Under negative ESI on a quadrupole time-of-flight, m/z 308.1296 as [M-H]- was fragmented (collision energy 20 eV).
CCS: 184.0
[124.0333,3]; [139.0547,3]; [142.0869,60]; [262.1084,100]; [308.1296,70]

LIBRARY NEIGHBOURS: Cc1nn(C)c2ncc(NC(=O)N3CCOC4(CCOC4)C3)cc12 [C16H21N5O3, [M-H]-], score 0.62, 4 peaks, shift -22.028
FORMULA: C16H20FNO4
SMILES: COc1ccc(CC(=O)NC2CCC(C(=O)O)CC2)cc1F
NAME: 4-[2-(3-fluoro-4-methoxyphenyl)acetamido]cyclohexane-1-carboxylic acid
